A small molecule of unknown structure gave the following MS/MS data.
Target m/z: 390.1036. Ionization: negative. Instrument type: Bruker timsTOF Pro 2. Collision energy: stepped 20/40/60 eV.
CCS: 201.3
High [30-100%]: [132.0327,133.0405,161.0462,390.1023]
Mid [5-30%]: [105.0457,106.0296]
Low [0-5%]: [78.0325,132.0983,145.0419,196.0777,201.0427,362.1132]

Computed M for [M-H]-: 390.1036 + 1.0073 = 391.1109
Of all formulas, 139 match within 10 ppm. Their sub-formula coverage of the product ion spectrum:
C12H19ClFN9OS +0.7 ppm, 100%
C11H19FN9O2PS +1.2 ppm, 100%
C17H18FN5O3S -1.4 ppm, 100%
C20H17N5O2S +1.5 ppm, 100%
Candidate C20H17N5O2S preferred (+1.5 ppm, RDBE 15); candidates such as C17H18FN5O3S achieve the same coverage only with more heteroatom kinds.
My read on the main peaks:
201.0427 C9H5N4O2-, loss of C11H11NS
161.0462 C7H5N4O-, loss of C13H11NOS
Here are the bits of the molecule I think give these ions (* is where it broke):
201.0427 *C(=O)COc1ccc(-n2cnnn2)cc1
161.0462 *Oc1ccc(-n2cnnn2)cc1
Structure: O=C(COc1ccc(-n2cnnn2)cc1)NC(c1ccccc1)c1cccs1 (C20H17N5O2S).
